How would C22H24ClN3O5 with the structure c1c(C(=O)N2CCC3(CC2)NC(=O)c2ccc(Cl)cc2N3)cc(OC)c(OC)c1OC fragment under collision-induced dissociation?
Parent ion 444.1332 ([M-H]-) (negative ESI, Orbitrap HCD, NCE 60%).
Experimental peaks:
41.9980:90 170.0477:7 192.0075:8 193.0166:21 203.0377:7 204.0210:14 205.0164:100 210.0769:8 216.0210:34 221.0477:31 233.0480:23
